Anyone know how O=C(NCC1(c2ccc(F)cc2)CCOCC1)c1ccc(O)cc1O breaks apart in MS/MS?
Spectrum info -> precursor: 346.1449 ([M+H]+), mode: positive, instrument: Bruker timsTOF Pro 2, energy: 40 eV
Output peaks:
**w (≤ 5 %)** 175.092 81.033
**m (5–30 %)** 109.045 147.061
**s (> 30 %)** 137.024
CCS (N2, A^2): 181.8
